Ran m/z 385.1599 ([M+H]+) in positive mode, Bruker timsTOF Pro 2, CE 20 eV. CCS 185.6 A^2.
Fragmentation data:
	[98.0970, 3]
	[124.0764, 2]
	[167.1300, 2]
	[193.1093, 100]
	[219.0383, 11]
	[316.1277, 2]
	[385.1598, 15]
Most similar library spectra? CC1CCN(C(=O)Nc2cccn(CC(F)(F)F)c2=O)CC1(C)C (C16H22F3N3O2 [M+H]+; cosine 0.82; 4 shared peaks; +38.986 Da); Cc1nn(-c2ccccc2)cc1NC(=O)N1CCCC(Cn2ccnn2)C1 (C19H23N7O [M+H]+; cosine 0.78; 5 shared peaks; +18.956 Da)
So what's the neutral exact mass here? 384.1522
Formula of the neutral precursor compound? C16H19F3N6O2
Unsaturation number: 9
What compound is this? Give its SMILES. O=C(Nc1ccc(OCC(F)(F)F)nc1)N1CCC(Cn2cncn2)CC1
